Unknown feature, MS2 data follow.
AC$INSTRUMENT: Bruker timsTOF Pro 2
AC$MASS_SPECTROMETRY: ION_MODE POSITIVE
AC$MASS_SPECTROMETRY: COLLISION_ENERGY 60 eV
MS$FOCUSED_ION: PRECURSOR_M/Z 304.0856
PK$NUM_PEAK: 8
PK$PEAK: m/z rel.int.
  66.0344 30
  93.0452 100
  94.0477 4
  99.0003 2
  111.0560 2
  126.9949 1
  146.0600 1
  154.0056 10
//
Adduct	[M+H]+
Fragments	154.0056 C7H5ClNO+; 93.0452 C5H5N2+; 66.0344 C4H4N+
Formula	C15H14ClN3O2
Rdbe	10
Name	8-chloro-2-methyl-4-(5-methylpyrazine-2-carbonyl)-3,4-dihydro-2H-1,4-benzoxazine
Smiles	Cc1cnc(C(=O)N2CC(C)Oc3c(Cl)cccc32)cn1
